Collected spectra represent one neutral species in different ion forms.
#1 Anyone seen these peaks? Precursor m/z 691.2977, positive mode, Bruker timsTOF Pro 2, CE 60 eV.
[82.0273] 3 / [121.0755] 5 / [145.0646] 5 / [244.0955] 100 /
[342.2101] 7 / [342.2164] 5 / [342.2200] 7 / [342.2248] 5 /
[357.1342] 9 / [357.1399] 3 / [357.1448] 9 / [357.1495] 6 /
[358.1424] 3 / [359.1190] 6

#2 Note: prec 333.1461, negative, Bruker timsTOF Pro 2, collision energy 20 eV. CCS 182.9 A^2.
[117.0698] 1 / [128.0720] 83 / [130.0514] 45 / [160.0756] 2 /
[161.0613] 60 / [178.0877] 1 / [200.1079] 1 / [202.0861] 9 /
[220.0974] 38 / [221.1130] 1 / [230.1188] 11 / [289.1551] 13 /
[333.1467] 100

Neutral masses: 334.1542 from 691.2977 as [2M+Na]+, 334.1534 from 333.1461 as [M-H]-.
- What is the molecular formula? C17H22N2O5
- Assign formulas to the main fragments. from the [M-H]- precursor, 289.1551 C16H21N2O3-, 230.1188 C14H16NO2-, 220.0974 C12H14NO3-, 130.0514 C5H8NO3-, 128.0720 C6H10NO2-
- Structural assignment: CC(=O)NC(CC(=O)N1CCOCC1C(=O)O)c1ccc(C)cc1
- So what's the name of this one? 4-[3-acetamido-3-(4-methylphenyl)propanoyl]morpholine-3-carboxylic acid
